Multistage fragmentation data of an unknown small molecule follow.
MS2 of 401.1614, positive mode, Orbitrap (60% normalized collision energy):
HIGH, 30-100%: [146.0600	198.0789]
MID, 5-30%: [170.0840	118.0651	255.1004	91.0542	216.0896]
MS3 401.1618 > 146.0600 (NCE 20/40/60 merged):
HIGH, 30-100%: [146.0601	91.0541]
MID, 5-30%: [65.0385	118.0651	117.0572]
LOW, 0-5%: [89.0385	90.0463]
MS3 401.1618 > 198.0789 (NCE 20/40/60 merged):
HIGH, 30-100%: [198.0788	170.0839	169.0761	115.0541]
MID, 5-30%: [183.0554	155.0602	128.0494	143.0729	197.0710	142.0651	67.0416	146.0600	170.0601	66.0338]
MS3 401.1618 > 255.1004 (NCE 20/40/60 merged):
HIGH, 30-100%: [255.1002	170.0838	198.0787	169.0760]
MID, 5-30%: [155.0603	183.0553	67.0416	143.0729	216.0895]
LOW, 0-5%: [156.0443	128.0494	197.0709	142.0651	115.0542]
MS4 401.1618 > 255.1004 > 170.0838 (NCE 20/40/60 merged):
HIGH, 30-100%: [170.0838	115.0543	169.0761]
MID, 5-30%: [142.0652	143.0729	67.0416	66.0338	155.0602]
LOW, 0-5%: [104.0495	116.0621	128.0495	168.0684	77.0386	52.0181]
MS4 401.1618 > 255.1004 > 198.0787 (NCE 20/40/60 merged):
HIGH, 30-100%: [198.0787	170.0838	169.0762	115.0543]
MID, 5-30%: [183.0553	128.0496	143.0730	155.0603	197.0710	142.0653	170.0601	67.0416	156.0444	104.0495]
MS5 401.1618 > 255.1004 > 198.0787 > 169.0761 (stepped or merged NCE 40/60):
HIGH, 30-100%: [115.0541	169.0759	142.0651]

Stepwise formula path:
C23H21N4O3+ -(C14H13N3O2)-> C9H8NO+
Adduct	[M+H]+
Formula	C23H20N4O3
Smiles	CN1C(=O)C(c2c(-c3ccccc3)[nH]c3c2c(=O)n(C)c(=O)n3C)c2ccccc21
